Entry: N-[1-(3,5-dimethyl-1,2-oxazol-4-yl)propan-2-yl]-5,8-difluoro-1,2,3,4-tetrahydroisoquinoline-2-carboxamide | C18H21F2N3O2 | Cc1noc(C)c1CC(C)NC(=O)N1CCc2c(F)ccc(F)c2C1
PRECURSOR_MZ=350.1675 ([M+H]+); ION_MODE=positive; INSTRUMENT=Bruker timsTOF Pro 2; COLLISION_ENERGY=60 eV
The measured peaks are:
80.050   74
81.058   87
96.081   139
101.039   118
121.045   87
127.036   600
133.045   1000
135.048   90
141.052   181
148.056   233
151.036   452
153.038   101
153.051   572
158.041   192
169.047   108
170.078   88
176.052   46
178.047   618
181.035   71
196.058   63
